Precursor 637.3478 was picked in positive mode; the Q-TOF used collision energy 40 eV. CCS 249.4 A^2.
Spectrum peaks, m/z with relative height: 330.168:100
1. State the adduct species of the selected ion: [2M+Na]+
2. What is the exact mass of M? 307.1784
3. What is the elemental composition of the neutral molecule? C17H25NO4
4. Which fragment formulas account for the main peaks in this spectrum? 330.168 C17H25NNaO4+
